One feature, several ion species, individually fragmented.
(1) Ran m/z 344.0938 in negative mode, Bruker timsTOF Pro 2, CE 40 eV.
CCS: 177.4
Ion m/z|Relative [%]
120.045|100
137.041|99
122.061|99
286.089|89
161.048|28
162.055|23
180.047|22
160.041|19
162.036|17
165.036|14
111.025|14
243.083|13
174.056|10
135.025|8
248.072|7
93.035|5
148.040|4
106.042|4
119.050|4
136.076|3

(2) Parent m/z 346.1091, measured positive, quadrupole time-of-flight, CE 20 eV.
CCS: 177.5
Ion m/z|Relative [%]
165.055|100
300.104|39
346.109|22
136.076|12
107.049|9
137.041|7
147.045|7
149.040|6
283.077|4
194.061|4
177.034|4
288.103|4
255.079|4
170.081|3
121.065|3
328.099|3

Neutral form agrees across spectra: 345.1011 from 344.0938 as [M-H]-; 345.1018 from 346.1091 as [M+H]+.
Which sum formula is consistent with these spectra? C18H16FNO5
Fragmentation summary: from the [M-H]- precursor, 286.089 C16H13FNO3-; 162.055 C9H8NO2-; 137.041 C8H6FO-; 122.061 C7H8NO-; 120.045 C7H6NO-
Connectivity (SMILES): C(=O)(NCc1cccc(OCC(=O)O)c1)C1Cc2cccc(F)c2O1
